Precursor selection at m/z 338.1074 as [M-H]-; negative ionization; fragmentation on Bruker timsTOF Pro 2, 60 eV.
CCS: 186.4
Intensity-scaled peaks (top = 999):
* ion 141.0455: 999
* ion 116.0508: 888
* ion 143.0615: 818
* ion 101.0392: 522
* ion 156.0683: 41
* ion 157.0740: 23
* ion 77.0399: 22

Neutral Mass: 339.1138
Candidate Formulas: C7H21ClF2N7O2P (-1.2 ppm), C19H18ClN3O (+2.5 ppm), C18H18N3O2P (+3.0 ppm), C11H22ClF4N3S (-3.6 ppm); 65 CHNOPSFCl formulas within 10 ppm
Formula: C19H18ClN3O
Fragments: 156.0683 C10H8N2-; 143.0615 C9H7N2-; 141.0455 C9H5N2-; 116.0508 C8H6N-; 101.0392 C8H5-
Name: N-(2-chloro-4,6-dimethylphenyl)-2-(4-phenyl-1H-pyrazol-1-yl)acetamide
Smiles: Cc1cc(C)c(NC(=O)Cn2cc(-c3ccccc3)cn2)c(Cl)c1
